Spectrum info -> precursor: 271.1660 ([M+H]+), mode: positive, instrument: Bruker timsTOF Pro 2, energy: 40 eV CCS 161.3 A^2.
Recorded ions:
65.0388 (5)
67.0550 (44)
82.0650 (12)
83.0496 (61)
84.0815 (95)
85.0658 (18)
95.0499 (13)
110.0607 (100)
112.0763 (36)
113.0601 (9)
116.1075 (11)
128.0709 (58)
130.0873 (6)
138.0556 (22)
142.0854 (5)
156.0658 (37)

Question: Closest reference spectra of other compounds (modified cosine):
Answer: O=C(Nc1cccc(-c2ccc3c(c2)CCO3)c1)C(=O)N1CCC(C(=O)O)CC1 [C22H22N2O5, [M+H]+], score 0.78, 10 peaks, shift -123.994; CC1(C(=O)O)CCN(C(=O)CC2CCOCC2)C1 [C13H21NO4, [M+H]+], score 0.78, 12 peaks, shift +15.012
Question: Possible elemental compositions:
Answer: C13H22N2O4 (+2.8 ppm), C16H21F3 (-3.0 ppm), C7H23N6O3P (+6.7 ppm), C13H22F4O (-7.2 ppm), C13H23ClN4 (-8.9 ppm); 13 CHNOPSFCl formulas within 10 ppm
Question: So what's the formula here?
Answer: C13H22N2O4
Question: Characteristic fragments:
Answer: 84.0815 = tetrahydropyridinium (piperidine type)
Question: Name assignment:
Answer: 1-[methyl(oxan-4-yl)carbamoyl]piperidine-4-carboxylic acid
Question: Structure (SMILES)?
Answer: CN(C(=O)N1CCC(C(=O)O)CC1)C1CCOCC1
